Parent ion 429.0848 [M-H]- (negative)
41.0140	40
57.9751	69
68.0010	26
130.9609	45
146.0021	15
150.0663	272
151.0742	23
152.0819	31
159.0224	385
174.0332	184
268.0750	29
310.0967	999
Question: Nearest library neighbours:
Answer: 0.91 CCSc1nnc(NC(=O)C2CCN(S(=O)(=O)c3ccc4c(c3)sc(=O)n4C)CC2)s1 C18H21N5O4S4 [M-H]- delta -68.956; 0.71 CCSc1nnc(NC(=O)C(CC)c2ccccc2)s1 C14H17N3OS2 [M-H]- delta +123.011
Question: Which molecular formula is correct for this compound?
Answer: C15H22N6O3S3
Question: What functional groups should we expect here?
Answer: amide, sulfonamide, thioether, piperidine, imidazole
Question: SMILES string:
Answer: CCSc1nnc(NC(=O)C2CCN(S(=O)(=O)c3cn(CC)cn3)CC2)s1
Question: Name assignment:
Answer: 1-[(1-ETHYL-1H-IMIDAZOL-4-YL)SULFONYL]-N-[5-(ETHYLSULFANYL)-1,3,4-THIADIAZOL-2-YL]PIPERIDINE-4-CARBOXAMIDE
Question: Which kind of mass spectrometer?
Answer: Orbitrap ID-X
Question: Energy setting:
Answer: NCE 60%
